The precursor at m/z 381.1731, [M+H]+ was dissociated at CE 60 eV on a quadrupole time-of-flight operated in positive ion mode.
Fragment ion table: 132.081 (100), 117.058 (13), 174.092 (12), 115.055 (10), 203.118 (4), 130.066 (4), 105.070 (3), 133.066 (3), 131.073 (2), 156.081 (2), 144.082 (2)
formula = C21H21FN4O2
groups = amide; tertiary amine; benzene ring; aryl fluoride
smiles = CC(=O)Nc1cccc2c1CCN(Cc1nc(-c3ccc(F)c(C)c3)no1)C2
